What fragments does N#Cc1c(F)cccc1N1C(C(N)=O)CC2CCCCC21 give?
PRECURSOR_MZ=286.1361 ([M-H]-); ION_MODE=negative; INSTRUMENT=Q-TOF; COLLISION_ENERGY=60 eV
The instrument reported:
peak 114.038 / 5; peak 115.029 / 47 C7H3N2-; peak 117.045 / 3 C7H5N2-; peak 120.024 / 38 C7H3FN-; peak 134.040 / 15; peak 135.036 / 100 C7H4FN2-; peak 151.032 / 4; peak 161.053 / 15; peak 184.062 / 7 C11H8N2O-; peak 187.029 / 7; peak 237.045 / 3
